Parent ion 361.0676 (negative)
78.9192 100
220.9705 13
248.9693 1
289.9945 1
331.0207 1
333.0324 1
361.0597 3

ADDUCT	[M-H]-
FORMULA	C16H19BrN4O
PRECURSOR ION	C16H18BrN4O-
FRAGMENTS	220.9705 C9H6BrN2-, 78.9192 Br-
SMILES	CCN1CCN(C(=O)c2cc(-c3ccc(Br)cc3)n[nH]2)CC1
NAME	1-[3-(4-BROMOPHENYL)-1H-PYRAZOLE-5-CARBONYL]-4-ETHYLPIPERAZINE
INSTRUMENT	Bruker timsTOF Pro 2
COLLISION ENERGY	60 eV
CCS	186.3
